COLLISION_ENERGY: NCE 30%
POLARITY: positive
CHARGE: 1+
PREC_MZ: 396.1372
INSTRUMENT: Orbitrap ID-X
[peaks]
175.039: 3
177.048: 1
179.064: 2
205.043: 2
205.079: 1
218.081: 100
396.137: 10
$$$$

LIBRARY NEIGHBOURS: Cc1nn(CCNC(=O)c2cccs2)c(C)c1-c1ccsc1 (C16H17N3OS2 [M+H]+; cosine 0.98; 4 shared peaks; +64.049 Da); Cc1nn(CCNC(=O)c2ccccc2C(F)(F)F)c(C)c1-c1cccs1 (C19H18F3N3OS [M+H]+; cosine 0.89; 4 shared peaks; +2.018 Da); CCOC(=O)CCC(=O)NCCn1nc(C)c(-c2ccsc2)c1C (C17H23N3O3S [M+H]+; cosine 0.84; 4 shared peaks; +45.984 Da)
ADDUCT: [M+H]+
CANDIDATE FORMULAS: C16H28Cl2N3O2P (+0.8 ppm), C21H21N3O3S (-1.1 ppm), C23H22ClNO3 (+2.8 ppm); 67 CHNOPSFCl formulas within 5 ppm
FORMULA: C21H21N3O3S
SMILES: COc1cccc2cc(C(=O)NCCn3nc(C)c(-c4ccsc4)c3C)oc12
